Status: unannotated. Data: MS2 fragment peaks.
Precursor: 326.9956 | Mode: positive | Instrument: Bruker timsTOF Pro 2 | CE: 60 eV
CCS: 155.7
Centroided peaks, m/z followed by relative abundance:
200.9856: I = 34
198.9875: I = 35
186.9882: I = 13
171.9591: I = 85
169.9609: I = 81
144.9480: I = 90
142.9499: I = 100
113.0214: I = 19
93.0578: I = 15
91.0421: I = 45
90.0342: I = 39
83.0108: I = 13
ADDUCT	[M+H]+
FORMULA	C10H10BrF3N2O2
SMILES	Cc1nc(NC(=O)COCC(F)(F)F)ccc1Br
NAME	N-(5-bromo-6-methylpyridin-2-yl)-2-(2,2,2-trifluoroethoxy)acetamide
